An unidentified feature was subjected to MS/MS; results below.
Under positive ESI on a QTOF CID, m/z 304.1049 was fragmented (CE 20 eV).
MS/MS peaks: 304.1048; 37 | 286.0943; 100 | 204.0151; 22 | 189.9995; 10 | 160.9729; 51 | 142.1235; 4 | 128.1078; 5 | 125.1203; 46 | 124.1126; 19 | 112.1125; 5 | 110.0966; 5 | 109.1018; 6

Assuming [M+H]+, what neutral mass results? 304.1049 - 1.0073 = 303.0976 Da.
45 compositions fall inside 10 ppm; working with C13H21NO3S2 (+4.4 ppm; RDBE 4).
Peak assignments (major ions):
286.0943 C13H20NO2S2+, loss of water (H2O)
204.0151 C7H10NO2S2+, loss of C6H12O
189.9995 C6H8NO2S2+, loss of C7H14O
160.9729 C5H5O2S2+, loss of C8H17NO
125.1203 C8H15N+, loss of C5H7O3S2
124.1126 C8H14N+, loss of C5H8O3S2
112.1125 C7H14N+, loss of C6H8O3S2
110.0966 C7H12N+, loss of C6H10O3S2
109.1018 C8H13+, loss of C5H9NO3S2
Proposed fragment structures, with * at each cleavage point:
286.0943 *CCC1CCCN(S(=O)(=O)c2sccc2C)CC1
160.9729 *S(=O)(=O)c1sccc1C
125.1203 *CCC1CCCN(*)CC1
124.1126 *CCC1CCCN(*)CC1
Identity: 2-{1-[(3-methylthiophen-2-yl)sulfonyl]azepan-4-yl}ethan-1-ol, C13H21NO3S2, structure Cc1ccsc1S(=O)(=O)N1CCCC(CCO)CC1.
